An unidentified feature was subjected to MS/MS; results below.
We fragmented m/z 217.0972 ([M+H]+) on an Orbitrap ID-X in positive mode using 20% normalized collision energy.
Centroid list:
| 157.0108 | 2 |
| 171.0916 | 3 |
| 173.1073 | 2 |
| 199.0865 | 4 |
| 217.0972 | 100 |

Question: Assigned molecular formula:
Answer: C12H12N2O2
Question: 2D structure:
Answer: CCc1[nH]c(-c2ccccc2)nc1C(=O)O
